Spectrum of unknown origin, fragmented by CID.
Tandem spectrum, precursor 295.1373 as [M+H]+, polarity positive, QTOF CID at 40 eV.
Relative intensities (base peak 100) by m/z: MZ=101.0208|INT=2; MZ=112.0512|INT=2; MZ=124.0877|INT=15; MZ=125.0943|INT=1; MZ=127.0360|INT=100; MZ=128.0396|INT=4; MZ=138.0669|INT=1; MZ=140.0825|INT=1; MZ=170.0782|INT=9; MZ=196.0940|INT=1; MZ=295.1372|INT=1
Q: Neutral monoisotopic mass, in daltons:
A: 294.1292
Q: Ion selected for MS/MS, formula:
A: C14H17F2N4O+
Q: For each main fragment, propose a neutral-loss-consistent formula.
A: 170.0782 C9H10F2N+; 127.0360 C7H5F2+
Q: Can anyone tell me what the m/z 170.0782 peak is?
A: C9H10F2N+
Q: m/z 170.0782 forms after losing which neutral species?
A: C5H7N3O
Q: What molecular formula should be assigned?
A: C14H16F2N4O
Q: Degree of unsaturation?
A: 8
Q: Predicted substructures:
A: tertiary amine; aniline nitrogen; benzene ring; piperidine; aryl fluoride
Q: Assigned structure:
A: Nc1nnc(C2CCCN(Cc3c(F)cccc3F)C2)o1
